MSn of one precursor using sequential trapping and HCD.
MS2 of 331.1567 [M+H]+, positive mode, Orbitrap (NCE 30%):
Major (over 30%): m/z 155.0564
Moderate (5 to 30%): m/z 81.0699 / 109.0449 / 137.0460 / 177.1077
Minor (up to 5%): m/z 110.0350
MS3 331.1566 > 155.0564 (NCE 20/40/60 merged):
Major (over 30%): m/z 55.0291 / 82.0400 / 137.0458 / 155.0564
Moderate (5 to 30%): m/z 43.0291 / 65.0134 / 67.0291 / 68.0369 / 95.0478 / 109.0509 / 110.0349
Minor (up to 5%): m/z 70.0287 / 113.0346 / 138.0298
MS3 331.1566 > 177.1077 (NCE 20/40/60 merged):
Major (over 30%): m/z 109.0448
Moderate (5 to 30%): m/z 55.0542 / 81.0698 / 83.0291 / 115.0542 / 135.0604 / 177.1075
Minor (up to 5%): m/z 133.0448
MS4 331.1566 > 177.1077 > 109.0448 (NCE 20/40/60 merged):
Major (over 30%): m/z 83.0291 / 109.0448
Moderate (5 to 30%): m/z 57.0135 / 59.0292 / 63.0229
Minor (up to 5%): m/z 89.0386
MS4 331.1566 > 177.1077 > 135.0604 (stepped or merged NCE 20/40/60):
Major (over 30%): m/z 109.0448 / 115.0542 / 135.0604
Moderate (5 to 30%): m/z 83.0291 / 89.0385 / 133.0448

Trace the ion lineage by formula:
C17H20FN4O2+ -(C12H13F)-> C5H7N4O2+
C17H20FN4O2+ -(C5H6N4O2)-> C12H14F+ -(C5H8)-> C7H6F+
C17H20FN4O2+ -(C5H6N4O2)-> C12H14F+ -(C3H6)-> C9H8F+
1. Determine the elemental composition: C17H19FN4O2
2. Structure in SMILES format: O=C(NO)c1cnc(NC2(c3cccc(F)c3)CCCCC2)nc1
